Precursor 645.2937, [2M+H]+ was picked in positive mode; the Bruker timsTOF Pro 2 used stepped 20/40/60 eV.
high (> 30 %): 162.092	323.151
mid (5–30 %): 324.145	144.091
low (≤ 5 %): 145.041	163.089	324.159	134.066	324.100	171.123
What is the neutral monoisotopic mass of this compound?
322.1430
What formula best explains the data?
C18H18N4O2
Predicted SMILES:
O=C(NC1CCCOC1c1ccncc1)c1cn2ccccc2n1
